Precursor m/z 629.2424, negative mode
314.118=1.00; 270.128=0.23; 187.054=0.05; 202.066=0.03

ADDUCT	[2M-H]-
FORMULA	C13H21N3O4S
FRAGMENTS	314.118 C13H20N3O4S-, 270.128 C12H20N3O2S-, 202.066 C7H12N3O2S-, 187.054 C7H11N2O2S-
SMILES	C1CC(C(=O)O)CCN1S(=O)(=O)c1c(C)nn(CC)c1C
INSTRUMENT	Bruker timsTOF Pro 2
COLLISION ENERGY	20/40/60 eV combined
CCS	232.3
